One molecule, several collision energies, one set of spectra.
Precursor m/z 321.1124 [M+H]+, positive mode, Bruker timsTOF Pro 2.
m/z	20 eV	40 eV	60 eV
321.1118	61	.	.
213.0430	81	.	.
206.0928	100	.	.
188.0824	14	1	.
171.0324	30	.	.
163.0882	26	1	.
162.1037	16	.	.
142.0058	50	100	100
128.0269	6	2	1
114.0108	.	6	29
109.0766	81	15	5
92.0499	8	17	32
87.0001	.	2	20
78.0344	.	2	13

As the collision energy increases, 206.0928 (C10H12N3O2+) gives way to 142.0058 (C6H5ClNO+) as the dominant ion.
1. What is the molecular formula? C15H17ClN4O2
2. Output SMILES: C(=O)(CCNC(=O)c1cc(Cl)cn1C)NCc1ccccn1
